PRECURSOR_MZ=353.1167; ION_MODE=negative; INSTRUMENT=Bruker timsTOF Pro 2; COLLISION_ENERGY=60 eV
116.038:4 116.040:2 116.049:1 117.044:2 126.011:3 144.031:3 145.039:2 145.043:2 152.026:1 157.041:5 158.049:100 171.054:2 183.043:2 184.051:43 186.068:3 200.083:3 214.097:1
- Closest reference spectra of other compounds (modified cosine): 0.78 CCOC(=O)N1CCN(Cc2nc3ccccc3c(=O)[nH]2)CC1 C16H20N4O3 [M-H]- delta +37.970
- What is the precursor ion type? [M-H]-
- What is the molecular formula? C19H19ClN4O
- MS2 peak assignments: 186.068 C10H8N3O-, 184.051 C10H6N3O-, 157.041 C9H5N2O-, 116.038 C7H4N2-
- Which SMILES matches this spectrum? O=c1[nH]c(CN2CCN(c3cccc(Cl)c3)CC2)nc2ccccc12
